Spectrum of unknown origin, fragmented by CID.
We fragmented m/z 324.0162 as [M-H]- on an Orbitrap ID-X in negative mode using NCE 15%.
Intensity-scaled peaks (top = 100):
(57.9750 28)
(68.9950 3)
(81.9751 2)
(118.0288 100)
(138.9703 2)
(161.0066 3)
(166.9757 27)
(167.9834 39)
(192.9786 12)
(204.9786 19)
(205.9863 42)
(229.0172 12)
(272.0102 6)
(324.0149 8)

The [M-H]- assignment implies a neutral mass of 324.0162 + 1.0073 = 325.0235 Da.
Note: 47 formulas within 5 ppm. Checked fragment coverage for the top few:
C9H13ClFN5OS2 +0.2 ppm, 97%
C12H6F3N5OS -3.2 ppm, 100%
C6H14ClF2N5O2S2 -3.3 ppm, 97%
C9H13ClFN5OS2 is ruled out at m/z 68.9950, a fragment that C12H6F3N5OS explains as CF3-.
Chosen: C12H6F3N5OS. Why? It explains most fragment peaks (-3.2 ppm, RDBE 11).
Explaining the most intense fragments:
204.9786 C5F3N4S-, loss of C7H5NO
192.9786 C4F3N4S-, loss of C8H5NO
118.0288 C7H4NO-, loss of C5HF3N4S
68.9950 CF3-, loss of C11H5N5OS
Putative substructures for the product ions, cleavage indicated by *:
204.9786 *Cc1nn2c(C(F)(F)F)nnc2s1
192.9786 *c1nn2c(C(F)(F)F)nnc2s1
118.0288 *c1noc2ccccc12
68.9950 *C(F)(F)F
So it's FC(F)(F)c1nnc2sc(Cc3noc4ccccc34)nn12, which fits C12H6F3N5OS.
